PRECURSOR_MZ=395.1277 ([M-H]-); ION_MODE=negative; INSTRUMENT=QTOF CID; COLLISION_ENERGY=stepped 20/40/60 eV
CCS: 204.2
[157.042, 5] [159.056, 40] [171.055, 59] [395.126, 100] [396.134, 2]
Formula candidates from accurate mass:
C21H21ClN4O2 (-0.8 ppm), C10H27F2N6O2PS2 (+1.8 ppm), C14H25F4O6P (+6.3 ppm), C11H18F2N8O6 (+8.2 ppm), C18H31Cl2O3P (-9.6 ppm); 165 CHNOPSFCl formulas within 10 ppm
Composition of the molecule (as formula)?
C21H21ClN4O2
Proposed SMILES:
O=C1CN(CCc2nc3ccccc3c(=O)[nH]2)CCN1Cc1ccc(Cl)cc1
Identify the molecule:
2-(2-{4-[(4-chlorophenyl)methyl]-3-oxopiperazin-1-yl}ethyl)-3,4-dihydroquinazolin-4-one
